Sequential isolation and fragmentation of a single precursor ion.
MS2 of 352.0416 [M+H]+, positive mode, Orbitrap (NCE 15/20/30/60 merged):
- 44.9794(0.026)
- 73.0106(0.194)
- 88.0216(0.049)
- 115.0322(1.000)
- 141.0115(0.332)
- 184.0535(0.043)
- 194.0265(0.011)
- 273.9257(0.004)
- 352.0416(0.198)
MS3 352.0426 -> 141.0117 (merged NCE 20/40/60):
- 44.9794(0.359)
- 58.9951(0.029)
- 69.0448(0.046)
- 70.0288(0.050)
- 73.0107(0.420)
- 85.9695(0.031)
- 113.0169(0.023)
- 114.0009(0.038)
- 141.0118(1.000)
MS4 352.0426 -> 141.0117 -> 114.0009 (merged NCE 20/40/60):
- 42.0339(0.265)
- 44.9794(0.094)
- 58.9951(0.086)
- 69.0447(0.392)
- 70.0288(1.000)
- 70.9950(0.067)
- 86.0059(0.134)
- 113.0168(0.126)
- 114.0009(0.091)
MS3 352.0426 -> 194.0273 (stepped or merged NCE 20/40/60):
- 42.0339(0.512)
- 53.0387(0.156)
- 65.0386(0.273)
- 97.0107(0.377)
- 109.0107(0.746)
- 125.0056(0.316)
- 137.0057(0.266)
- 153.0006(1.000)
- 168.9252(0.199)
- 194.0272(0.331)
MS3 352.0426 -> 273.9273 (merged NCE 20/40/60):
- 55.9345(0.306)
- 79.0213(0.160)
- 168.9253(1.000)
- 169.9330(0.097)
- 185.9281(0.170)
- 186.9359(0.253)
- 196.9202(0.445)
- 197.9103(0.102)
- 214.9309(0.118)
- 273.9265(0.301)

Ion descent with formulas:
C14H14N3O4S2+ -(C9H9NO3S)-> C5H5N2OS+ -(CHN)-> C4H4NOS+
C14H14N3O4S2+ -(C5H6N2O2S)-> C9H8NO2S+
Formula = C14H13N3O4S2
Smiles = Cc1cnc(NC(=O)C2=C(O)c3ccccc3S(=O)(=O)N2C)s1
Name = meloxicam
